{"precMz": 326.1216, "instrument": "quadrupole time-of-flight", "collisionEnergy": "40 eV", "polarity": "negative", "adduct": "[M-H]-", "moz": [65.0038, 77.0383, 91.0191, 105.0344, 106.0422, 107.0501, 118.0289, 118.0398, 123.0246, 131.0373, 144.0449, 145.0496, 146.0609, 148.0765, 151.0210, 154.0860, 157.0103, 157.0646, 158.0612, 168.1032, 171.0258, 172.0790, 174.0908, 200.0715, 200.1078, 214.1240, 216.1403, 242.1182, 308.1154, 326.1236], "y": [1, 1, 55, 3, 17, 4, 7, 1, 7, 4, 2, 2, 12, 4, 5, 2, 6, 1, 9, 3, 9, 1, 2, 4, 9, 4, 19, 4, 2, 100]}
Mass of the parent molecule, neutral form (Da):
327.1282
Assign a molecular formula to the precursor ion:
C16H18F2NO4-
Product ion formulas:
216.1403 C14H18NO-, 106.0422 C7H6O-, 91.0191 C6H3O-
Suggest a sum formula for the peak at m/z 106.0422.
C7H6O-
Loss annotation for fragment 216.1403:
C2F2O3
Which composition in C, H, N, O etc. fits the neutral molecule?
C16H19F2NO4
Sum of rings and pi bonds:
7
Identify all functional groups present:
carboxylic acid, tertiary amine, benzene ring, piperidine
Write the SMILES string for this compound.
CC1CC(C(=O)O)CC(C)N1Cc1cccc2c1OC(F)(F)O2
Identify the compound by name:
1-[(2,2-difluoro-1,3-dioxaindan-4-yl)methyl]-2,6-dimethylpiperidine-4-carboxylic acid
